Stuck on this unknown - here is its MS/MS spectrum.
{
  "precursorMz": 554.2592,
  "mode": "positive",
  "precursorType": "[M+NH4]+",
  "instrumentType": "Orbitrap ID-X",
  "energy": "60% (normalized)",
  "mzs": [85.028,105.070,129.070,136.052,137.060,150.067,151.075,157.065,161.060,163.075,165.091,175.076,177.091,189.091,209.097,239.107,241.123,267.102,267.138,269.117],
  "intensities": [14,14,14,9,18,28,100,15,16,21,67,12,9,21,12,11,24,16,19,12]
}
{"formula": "C27H36O11", "groups": "alcohol; methoxy; glycoside; benzene ring", "name": "[2-(3,4-Dimethoxyphenyl)-5-(3-hydroxypropyl)-7-methoxy-2,3-dihydro-1-benzofuran-3-yl]methyl hexopyranoside", "smiles": "COc1ccc(C2Oc3c(OC)cc(CCCO)cc3C2COC2OC(CO)C(O)C(O)C2O)cc1OC"}
